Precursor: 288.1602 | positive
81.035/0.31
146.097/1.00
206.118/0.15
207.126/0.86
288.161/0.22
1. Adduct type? [M+H]+
2. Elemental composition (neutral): C17H21NO3
3. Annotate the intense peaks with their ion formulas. 207.126 C12H17NO2+, 206.118 C12H16NO2+, 146.097 C10H12N+, 81.035 C5H5O+
4. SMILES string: C(OCc1ccco1)C(O)CN1c2ccccc2CC1C
5. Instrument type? Bruker timsTOF Pro 2
6. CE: 20 eV
7. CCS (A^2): 162.3
